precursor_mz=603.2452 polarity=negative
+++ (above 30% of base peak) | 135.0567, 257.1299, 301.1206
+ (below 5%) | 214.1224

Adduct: [2M-H]-
Assigned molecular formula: C16H18N2O4
Annotated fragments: 301.1206 C16H17N2O4-, 257.1299 C15H17N2O2-, 135.0567 C7H7N2O-
Candidate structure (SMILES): O=C(Nc1cccc(C(N)=O)c1)C1(C(=O)O)CC2(CCC2)C1
Instrument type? Bruker timsTOF Pro 2
Which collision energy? stepped 20/40/60 eV
CCS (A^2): 245.2
